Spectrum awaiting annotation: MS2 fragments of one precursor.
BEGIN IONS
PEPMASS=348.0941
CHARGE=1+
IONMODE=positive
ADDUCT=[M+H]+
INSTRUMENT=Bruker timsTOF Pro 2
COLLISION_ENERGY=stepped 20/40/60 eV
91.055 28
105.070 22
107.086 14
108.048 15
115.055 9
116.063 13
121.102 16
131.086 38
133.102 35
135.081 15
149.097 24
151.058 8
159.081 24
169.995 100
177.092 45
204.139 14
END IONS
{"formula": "C14H21NO5S2", "smiles": "Cc1cc(C)c(S(=O)(=O)NCCS(C)=O)c(C)c1CC(=O)O"}
